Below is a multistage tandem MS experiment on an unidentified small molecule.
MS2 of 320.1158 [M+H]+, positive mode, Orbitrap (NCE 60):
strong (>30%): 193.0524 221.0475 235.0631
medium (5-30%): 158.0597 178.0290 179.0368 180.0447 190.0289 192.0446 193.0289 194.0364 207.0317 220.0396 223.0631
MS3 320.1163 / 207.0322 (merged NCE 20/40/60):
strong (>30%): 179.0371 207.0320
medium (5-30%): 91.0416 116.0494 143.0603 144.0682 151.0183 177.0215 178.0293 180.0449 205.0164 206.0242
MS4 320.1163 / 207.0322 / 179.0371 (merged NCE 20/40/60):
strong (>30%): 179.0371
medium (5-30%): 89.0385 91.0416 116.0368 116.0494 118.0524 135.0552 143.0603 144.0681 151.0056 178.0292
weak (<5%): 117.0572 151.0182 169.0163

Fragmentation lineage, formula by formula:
C16H19ClN3O2+, minus C6H11NO gives C10H8ClN2O+, minus CO gives C9H8ClN2+
Composition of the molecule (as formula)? C16H18ClN3O2
Structure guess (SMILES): COc1ccc2ncc(Cl)c(N(C)CC(=O)NC3CC3)c2c1
